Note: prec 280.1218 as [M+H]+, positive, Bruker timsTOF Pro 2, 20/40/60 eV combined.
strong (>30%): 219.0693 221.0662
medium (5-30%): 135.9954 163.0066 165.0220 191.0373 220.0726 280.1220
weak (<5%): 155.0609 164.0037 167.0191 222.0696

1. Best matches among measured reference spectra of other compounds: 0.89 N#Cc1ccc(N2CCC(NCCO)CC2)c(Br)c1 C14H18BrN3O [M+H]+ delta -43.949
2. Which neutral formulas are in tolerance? C14H18ClN3O (+2.4 ppm), C7H15ClFN9 (+8.0 ppm), C9H15F6N3 (-8.9 ppm), C11H22ClN3OS (-9.6 ppm); 24 CHNOPSFCl formulas within 10 ppm
3. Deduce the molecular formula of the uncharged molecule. C14H18ClN3O
4. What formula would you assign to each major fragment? 219.0693 C12H12ClN2+; 165.0220 C8H6ClN2+; 163.0066 C8H4ClN2+
5. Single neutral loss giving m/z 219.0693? C2H7NO
6. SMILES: N#Cc1ccc(N2CCC(NCCO)CC2)cc1Cl
